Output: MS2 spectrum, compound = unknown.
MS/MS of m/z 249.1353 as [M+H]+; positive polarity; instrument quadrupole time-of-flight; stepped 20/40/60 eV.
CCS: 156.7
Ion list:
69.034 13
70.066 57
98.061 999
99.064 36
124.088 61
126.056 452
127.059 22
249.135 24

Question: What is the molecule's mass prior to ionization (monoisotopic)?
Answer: 248.1273
Question: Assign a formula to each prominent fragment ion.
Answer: 126.056 C6H8NO2+, 124.088 C6H10N3+, 98.061 C5H8NO+
Question: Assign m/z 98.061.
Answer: C5H8NO+
Question: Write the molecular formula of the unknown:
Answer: C12H16N4O2
Question: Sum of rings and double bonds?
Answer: 7
Question: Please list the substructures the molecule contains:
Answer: amide; lactam; pyrazole
Question: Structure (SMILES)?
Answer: O=C1CCCN1CC(=O)N1CCCc2n[nH]cc21
